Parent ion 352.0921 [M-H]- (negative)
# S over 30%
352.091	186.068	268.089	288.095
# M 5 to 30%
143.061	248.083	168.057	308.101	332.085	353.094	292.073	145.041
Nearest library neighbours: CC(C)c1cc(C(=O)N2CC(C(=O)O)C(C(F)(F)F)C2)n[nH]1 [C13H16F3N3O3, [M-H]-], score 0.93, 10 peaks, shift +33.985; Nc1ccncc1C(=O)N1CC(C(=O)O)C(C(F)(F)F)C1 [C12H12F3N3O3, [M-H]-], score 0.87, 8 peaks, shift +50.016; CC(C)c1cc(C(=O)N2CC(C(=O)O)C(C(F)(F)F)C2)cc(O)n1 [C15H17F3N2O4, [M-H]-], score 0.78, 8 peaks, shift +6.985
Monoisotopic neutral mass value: 353.0987
Elemental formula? C16H14F3N3O3
Can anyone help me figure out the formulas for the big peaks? 288.095 C15H12F2N3O-, 268.089 C15H11FN3O-, 186.068 C10H8N3O-
Ring/double-bond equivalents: 10
Suggested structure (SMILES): FC(F)(F)C1CN(C(=O)c2cc(-c3ccccc3)[nH]n2)CC1C(=O)O
Instrument: Bruker timsTOF Pro 2
Energy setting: stepped 20/40/60 eV
CCS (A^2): 176.7
